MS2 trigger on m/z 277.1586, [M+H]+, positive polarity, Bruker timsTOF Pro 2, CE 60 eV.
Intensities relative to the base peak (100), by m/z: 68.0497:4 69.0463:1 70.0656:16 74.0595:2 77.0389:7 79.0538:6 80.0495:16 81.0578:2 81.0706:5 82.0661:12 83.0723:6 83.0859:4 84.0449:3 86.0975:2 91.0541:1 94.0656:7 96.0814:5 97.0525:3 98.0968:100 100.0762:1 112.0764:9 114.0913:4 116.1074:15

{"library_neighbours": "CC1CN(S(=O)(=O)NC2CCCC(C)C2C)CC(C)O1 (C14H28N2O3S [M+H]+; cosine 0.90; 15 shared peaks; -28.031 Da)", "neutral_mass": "276.1508", "formula": "C12H24N2O3S", "fragments": "116.1074 C6H14NO+; 98.0968 C6H12N+; 82.0661 C5H8N+; 80.0495 C5H6N+; 70.0656 C4H8N+", "smiles": "CC1CN(S(=O)(=O)NC2CCCCC2)CC(C)O1"}
